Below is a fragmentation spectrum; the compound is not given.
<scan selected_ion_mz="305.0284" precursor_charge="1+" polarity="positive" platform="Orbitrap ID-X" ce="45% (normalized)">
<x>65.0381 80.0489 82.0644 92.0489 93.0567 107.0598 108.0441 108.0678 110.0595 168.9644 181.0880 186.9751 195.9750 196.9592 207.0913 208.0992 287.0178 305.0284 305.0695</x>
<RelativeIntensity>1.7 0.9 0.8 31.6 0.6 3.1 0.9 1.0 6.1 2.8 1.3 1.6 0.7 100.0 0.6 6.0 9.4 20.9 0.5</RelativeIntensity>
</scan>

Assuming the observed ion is [M+H]+, M is 305.0284 - 1.0073 = 304.0211 Da.
Allowing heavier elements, C14H13BrN2O fits at 0.0 ppm (RDBE 9).
Breaking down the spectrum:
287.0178 C14H12BrN2+, loss of water (H2O)
208.0992 C14H12N2+, loss of BrH2O
196.9592 C8H6BrO+, loss of C6H8N2
107.0598 C6H7N2+, loss of C8H7BrO
92.0489 C6H6N+, loss of C8H8BrNO
Substructure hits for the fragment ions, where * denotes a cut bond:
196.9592 *C(=O)c1ccc(C)c(Br)c1
107.0598 *NCc1cccnc1
92.0489 *Cc1cccnc1
In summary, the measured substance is Cc1ccc(C(=O)NCc2cccnc2)cc1Br, of composition C14H13BrN2O.
